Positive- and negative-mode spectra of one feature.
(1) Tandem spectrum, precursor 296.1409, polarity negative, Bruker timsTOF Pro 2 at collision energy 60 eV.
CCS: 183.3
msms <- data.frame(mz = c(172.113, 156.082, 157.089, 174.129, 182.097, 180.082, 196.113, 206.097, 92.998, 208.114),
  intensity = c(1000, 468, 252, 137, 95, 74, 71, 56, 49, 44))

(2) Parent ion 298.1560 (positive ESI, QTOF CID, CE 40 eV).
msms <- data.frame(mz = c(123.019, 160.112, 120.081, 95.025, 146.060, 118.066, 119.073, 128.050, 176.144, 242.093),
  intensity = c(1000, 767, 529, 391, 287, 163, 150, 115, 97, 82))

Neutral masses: 297.1482 from 296.1409 as [M-H]-, 297.1487 from 298.1560 as [M+H]+.
Question: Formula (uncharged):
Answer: C17H19N3O2
Question: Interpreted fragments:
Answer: from the [M+H]+ precursor, 160.112 C11H14N+, 146.060 C9H8NO+, 123.019 C5H3N2O2+, 120.081 C8H10N+, 95.025 C4H3N2O+
Question: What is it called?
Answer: 6-(5-tert-butyl-2,3-dihydro-1H-indole-1-carbonyl)-2,3-dihydropyridazin-3-one
Question: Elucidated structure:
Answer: CC(C)(C)c1ccc2c(c1)CCN2C(=O)c1ccc(=O)[nH]n1
